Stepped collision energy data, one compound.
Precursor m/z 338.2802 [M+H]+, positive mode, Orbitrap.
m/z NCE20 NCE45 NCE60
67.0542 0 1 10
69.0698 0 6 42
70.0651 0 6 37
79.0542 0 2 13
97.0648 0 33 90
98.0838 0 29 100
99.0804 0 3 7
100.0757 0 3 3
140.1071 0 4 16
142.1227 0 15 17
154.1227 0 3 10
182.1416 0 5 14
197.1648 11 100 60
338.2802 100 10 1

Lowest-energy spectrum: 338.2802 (C19H36N3O2+) on top. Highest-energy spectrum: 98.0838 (C5H10N2+) on top.
1. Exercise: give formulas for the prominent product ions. 197.1648 C11H21N2O+; 182.1416 C10H18N2O+; 142.1227 C8H16NO+; 140.1071 C8H14NO+; 98.0838 C5H10N2+; 97.0648 C6H9O+; 79.0542 C6H7+; 70.0651 C4H8N+
2. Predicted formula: C19H35N3O2
3. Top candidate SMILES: C1CCC(NC(=O)CN2CCN(CCC3CCOC3)CC2)CC1C
